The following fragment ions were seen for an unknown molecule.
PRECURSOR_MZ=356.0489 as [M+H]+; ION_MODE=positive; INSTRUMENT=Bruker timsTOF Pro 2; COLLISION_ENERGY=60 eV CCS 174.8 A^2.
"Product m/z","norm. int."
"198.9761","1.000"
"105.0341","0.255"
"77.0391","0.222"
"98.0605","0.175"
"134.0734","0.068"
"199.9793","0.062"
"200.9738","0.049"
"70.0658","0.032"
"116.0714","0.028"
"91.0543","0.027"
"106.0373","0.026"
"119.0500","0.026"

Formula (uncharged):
C15H18BrNO4
Deduced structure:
COc1ccc(CCC(=O)N2CCC(C(=O)O)C2)cc1Br
